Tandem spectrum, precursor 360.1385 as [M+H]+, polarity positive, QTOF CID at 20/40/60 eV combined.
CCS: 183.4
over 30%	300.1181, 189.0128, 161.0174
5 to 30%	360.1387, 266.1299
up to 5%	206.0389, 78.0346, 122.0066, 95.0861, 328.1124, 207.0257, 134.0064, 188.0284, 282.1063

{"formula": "C18H21N3O3S", "smiles": "COC(=O)C1(NC(=O)c2csc(-c3ccccn3)n2)CCC(C)CC1", "name": "methyl 4-methyl-1-[2-(pyridin-2-yl)-1,3-thiazole-4-amido]cyclohexane-1-carboxylate"}
